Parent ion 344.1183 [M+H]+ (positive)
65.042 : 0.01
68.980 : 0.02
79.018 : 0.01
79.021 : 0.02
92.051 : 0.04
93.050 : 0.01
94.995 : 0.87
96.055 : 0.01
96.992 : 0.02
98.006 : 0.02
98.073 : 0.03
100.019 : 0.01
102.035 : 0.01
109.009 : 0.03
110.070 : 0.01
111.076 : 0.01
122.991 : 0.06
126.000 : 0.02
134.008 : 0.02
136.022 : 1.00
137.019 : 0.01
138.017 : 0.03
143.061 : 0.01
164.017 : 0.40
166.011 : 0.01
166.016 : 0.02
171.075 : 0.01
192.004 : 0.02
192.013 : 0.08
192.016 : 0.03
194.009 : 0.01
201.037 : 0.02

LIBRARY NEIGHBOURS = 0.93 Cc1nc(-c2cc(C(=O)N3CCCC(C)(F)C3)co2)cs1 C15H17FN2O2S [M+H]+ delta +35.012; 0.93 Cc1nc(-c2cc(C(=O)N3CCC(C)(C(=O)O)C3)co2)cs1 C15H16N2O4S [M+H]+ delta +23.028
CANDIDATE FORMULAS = C16H17N5O2S (+2.1 ppm), C13H21ClF3N3S (+3.9 ppm), C15H21NO6S (+6.0 ppm); 73 CHNOPSFCl formulas within 10 ppm
FORMULA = C16H17N5O2S
FRAGMENTS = 192.013 C9H6NO2S+, 164.017 C8H6NOS+, 136.022 C7H6NS+
SMILES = CCc1nnc2n1CCN(C(=O)c1coc(-c3csc(C)n3)c1)C2
INSTRUMENT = Bruker timsTOF Pro 2
COLLISION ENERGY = 60 eV
CCS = 187.6
